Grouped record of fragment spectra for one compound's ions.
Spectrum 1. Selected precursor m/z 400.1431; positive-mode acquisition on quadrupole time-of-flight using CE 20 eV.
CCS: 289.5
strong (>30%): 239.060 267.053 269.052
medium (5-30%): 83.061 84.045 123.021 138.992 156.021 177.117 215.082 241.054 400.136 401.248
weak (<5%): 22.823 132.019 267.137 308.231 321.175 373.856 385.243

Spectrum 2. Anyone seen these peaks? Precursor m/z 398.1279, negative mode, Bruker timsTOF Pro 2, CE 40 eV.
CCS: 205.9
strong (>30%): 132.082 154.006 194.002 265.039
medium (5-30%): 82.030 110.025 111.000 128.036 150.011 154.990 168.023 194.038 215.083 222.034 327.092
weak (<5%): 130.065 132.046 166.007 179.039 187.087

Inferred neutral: 399.1358 from 400.1431 as [M+H]+; 399.1352 from 398.1279 as [M-H]-
Q: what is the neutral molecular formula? C21H22ClN3O3. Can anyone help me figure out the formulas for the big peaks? from the [M+H]+ precursor, 267.053 C12H12ClN2O3+; 215.082 C12H11N2O2+; 156.021 C7H7ClNO+; 84.045 C4H6NO+; 83.061 C4H7N2+. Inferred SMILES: NC(=O)CCC(NC(=O)c1ccc(Cl)cc1)C(=O)Nc1ccc2c(c1)CCC2.
